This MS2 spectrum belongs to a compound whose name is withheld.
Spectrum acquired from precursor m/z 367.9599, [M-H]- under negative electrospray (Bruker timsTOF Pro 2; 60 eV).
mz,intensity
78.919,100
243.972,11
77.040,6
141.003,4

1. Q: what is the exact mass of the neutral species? 368.9670
2. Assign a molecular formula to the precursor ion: C14H11BrNO4S-
3. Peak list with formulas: 141.003 C6H5O2S-; 78.919 Br-; 77.040 C6H5-
4. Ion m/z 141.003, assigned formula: C6H5O2S-
5. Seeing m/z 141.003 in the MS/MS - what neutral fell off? C8H6BrNO2
6. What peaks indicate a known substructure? 78.919 = bromide
7. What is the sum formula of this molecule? C14H12BrNO4S
8. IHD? 9
9. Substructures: ester; methoxy; aniline nitrogen; sulfonamide; benzene ring; aryl bromide
10. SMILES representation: COC(=O)c1cc(Br)ccc1NS(=O)(=O)c1ccccc1
11. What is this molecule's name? methyl 2-benzenesulfonamido-5-bromobenzoate
